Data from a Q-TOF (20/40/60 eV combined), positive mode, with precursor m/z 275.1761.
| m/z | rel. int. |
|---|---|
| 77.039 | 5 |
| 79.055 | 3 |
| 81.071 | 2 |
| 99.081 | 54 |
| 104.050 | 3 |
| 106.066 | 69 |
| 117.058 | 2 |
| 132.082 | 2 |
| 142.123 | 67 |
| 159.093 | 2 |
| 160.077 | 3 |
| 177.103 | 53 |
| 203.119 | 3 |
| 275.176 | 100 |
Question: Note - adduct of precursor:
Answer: [M+H]+
Question: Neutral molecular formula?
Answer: C16H22N2O2
Question: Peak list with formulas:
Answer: 177.103 C10H13N2O+; 142.123 C8H16NO+; 106.066 C7H8N+; 99.081 C6H11O+; 77.039 C6H5+
Question: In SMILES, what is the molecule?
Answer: CC(NC1CCN(c2ccccc2)C1=O)C1CCCO1
